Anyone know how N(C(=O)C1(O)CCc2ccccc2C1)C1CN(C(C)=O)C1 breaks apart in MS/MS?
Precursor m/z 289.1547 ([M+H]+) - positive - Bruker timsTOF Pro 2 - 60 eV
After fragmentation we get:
91.055, int 10 = C7H7+
101.072, int 2 = C4H9N2O+
115.055, int 6 = C9H7+
117.071, int 6 = C9H9+
119.086, int 2 = C9H11+
127.055, int 33 = C10H7+
128.063, int 100 = C10H8+
129.071, int 74 = C10H9+
131.086, int 3 = C10H11+
156.082, int 5 = C11H10N+
157.065, int 2 = C11H9O+
